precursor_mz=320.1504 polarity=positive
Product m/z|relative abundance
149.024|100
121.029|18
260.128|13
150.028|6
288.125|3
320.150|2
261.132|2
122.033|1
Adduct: [M+H]+
Formula: C17H21NO5
Smiles: C1(NC(=O)c2ccc3c(c2)OCO3)(C(=O)OC)CCC(C)CC1
Name: methyl 1-(1,3-dioxaindane-5-amido)-4-methylcyclohexane-1-carboxylate
Instrument: Bruker timsTOF Pro 2
Collision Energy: stepped 20/40/60 eV
Ccs: 173.9
